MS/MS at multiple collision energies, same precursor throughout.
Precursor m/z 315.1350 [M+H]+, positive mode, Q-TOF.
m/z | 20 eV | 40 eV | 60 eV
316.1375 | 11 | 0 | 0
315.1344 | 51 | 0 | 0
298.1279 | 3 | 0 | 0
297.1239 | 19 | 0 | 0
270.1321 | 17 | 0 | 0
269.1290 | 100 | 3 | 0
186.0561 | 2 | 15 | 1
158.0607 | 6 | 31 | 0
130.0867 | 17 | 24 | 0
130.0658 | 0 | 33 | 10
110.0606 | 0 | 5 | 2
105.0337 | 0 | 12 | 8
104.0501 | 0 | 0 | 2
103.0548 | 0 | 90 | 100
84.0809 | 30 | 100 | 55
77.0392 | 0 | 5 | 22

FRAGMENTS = 297.1239 C17H17N2O3+; 269.1290 C16H17N2O2+; 186.0561 C11H8NO2+; 158.0607 C10H8NO+; 130.0867 C6H12NO2+; 130.0658 C9H8N+; 105.0337 C7H5O+; 84.0809 C5H10N+
FORMULA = C17H18N2O4
SMILES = O=C(O)C1CCCCN1C(=O)Cc1coc(-c2ccccc2)n1
